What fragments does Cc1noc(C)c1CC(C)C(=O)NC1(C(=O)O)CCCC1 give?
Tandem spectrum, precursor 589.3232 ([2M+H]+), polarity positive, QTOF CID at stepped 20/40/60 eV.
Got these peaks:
Mz: 84.0812 int: 130 / Mz: 110.0599 int: 37 / Mz: 130.0865 int: 67 / Mz: 138.0917 int: 92 / Mz: 249.1610 int: 144 / Mz: 295.1654 int: 999
Ion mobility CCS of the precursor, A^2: 230.5
